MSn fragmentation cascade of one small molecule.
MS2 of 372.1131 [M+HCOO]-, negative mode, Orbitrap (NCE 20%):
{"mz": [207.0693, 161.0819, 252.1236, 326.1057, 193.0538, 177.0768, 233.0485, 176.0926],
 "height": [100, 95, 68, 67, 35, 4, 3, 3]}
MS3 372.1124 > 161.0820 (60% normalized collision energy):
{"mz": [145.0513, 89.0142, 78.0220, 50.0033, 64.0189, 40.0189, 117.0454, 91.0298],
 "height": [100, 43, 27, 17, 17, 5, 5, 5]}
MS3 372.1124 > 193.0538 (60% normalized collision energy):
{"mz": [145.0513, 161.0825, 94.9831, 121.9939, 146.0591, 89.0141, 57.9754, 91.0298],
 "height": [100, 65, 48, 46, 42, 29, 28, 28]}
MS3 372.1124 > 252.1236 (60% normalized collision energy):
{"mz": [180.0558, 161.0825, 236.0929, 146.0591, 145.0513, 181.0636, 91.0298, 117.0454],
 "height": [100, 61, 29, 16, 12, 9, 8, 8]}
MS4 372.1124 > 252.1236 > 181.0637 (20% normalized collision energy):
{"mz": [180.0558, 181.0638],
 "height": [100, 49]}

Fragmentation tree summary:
C17H18N5O3S- -(C9H9NO3S)-> C8H9N4-
Formula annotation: C16H17N5OS
Structure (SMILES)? CC(C)c1nnc2ccc(SCC(=O)Nc3ccccc3)nn12
